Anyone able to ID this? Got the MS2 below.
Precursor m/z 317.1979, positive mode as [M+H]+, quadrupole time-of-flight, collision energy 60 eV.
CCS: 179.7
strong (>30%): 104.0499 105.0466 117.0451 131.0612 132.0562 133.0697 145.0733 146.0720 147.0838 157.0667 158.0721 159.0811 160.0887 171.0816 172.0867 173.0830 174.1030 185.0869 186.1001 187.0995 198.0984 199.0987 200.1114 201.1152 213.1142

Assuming [M+H]+, what neutral mass results? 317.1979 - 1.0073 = 316.1906 Da.
Note: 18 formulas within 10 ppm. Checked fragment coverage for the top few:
C8H26FN8O2P +1.9 ppm, 52%
C17H24N4O2 +2.2 ppm, 75%
C15H29N2O3P -3.0 ppm, 62%
C10H21FN10O +7.1 ppm, 52%
Selected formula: C17H24N4O2 (error +2.2 ppm, RDBE 8).
Here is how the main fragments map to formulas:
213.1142 C12H13N4+, loss of C5H12O2
201.1152 C11H13N4+, loss of C6H12O2
199.0987 C11H11N4+, loss of C6H14O2
187.0995 C10H11N4+, loss of C7H14O2
173.0830 C9H9N4+, loss of C8H16O2
172.0867 C10H10N3+, loss of C7H15NO2
160.0887 C9H10N3+, loss of C8H15NO2
158.0721 C9H8N3+, loss of C8H17NO2
132.0562 C7H6N3+, loss of C10H19NO2
Everything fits Cc1cc(N2CCOC(C)C2)nc(N2CCOC(C)C2)c1C#N, a C17H24N4O2 molecule.
